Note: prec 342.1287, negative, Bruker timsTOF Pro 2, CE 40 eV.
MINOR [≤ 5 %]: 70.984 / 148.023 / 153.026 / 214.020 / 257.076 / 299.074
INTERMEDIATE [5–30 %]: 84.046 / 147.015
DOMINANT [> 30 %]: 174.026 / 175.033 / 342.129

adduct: [M-H]-
neutral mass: 343.1354
precursor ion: C18H20N3O2S-
fragments: 175.033 C9H7N2S-; 174.026 C9H6N2S-; 84.046 C4H6NO-
formula: C18H21N3O2S
rdbe: 10
groups: amide, lactam, benzene ring, thiazole
smiles: C(C)(C)C(C(=O)Nc1cnc(-c2ccccc2)s1)N1CCCC1=O
name: 3-methyl-2-(2-oxopyrrolidin-1-yl)-N-(2-phenyl-1,3-thiazol-5-yl)butanamide
